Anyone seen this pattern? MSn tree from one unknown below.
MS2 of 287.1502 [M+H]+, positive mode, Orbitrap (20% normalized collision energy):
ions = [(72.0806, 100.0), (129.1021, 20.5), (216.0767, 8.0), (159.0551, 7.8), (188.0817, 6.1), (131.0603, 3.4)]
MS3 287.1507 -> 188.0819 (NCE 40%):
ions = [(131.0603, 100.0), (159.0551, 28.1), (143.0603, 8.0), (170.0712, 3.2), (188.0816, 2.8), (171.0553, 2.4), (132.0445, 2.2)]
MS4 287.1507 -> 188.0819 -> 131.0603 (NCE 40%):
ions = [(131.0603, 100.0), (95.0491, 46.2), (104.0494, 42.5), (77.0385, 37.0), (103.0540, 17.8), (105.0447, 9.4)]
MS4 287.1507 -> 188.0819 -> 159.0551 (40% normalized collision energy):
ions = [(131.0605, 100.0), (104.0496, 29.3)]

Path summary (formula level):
C15H19N4O2+ -(C5H9NO)-> C10H10N3O+ -(C2H3NO)-> C8H7N2+
C15H19N4O2+ -(C5H9NO)-> C10H10N3O+ -(CH3N)-> C9H7N2O+
formula: C15H18N4O2
smiles: O=C(Cc1ccc2[nH]ncc2c1)NCC(=O)N1CCCC1
